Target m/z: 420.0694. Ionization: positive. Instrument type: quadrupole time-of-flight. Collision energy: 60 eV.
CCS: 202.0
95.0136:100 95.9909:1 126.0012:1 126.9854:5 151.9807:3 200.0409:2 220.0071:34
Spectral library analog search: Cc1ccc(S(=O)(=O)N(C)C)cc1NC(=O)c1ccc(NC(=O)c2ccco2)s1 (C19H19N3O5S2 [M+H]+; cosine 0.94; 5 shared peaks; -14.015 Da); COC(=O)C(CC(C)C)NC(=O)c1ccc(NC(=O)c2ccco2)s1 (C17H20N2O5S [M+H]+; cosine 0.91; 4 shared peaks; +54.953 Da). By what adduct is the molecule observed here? [M+H]+. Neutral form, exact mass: 419.0610. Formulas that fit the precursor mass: C12H19FNO12P (-1.8 ppm), C11H19Cl2N5O8 (+2.5 ppm), C18H17N3O5S2 (+2.8 ppm), C18H10ClN9O2 (-5.9 ppm), C12H12F6N5O3P (+9.4 ppm); 251 CHNOPSFCl formulas within 10 ppm. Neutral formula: C18H17N3O5S2. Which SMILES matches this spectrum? CN(C)S(=O)(=O)c1cccc(NC(=O)c2ccc(NC(=O)c3ccco3)s2)c1. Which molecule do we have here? N-(5-{[3-(dimethylsulfamoyl)phenyl]carbamoyl}thiophen-2-yl)furan-2-carboxamide.
